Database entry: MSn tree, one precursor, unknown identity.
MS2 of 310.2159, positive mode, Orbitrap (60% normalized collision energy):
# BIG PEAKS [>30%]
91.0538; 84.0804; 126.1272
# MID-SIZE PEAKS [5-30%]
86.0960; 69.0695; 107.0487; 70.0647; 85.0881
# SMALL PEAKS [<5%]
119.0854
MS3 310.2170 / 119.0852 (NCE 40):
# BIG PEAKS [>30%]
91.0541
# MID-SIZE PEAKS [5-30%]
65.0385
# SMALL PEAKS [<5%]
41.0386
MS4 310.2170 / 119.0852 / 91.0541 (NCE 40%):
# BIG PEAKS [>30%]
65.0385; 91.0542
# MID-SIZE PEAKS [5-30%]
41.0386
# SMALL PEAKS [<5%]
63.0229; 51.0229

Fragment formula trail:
C21H28NO+, minus C12H17NO gives C9H11+, minus C2H4 gives C7H7+
Question: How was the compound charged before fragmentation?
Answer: [M+H]+
Question: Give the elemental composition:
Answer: C21H27NO
Question: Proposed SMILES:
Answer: CC(COc1ccccc1Cc1ccccc1)N1CCCCC1
Question: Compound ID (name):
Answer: Benproperine
